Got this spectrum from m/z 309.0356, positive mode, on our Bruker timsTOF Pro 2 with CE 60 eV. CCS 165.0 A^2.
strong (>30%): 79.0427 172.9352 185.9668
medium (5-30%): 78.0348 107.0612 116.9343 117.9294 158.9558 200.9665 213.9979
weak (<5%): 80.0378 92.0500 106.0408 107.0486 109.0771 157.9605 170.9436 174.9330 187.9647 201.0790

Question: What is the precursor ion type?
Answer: [M+H]+
Question: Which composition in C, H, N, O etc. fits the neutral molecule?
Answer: C12H13BrN4O
Question: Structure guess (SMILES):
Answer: CCn1cc(Br)c(C(=O)N(C)c2cccnc2)n1
Question: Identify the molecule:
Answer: 4-bromo-1-ethyl-N-methyl-N-(pyridin-3-yl)-1H-pyrazole-3-carboxamide
